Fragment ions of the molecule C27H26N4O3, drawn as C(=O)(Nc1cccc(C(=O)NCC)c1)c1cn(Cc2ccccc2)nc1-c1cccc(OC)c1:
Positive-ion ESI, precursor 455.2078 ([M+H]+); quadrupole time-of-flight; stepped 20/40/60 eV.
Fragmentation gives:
MZ,rel_int,assignment
91.0554,782,C7H7+
201.0668,256,C11H9N2O2+
265.1352,46,C17H17N2O+
291.1139,999,C18H15N2O2+
320.1038,41,C18H14N3O3+
410.1514,455,C25H20N3O3+
455.2091,415,C27H27N4O3+
Collision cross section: 212.7
